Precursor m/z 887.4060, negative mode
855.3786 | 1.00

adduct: [M-H]-
formula: C49H54F2N8O6
rdbe: 26
name: Ledipasvir
smiles: COC(=O)NC(C(=O)N1CC2(CC2)CC1c1ncc(-c2ccc3c(c2)C(F)(F)c2cc(-c4ccc5nc(C6C7CCC(C7)N6C(=O)C(NC(=O)OC)C(C)C)[nH]c5c4)ccc2-3)[nH]1)C(C)C
instrument: Orbitrap ID-X
collision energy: NCE 20
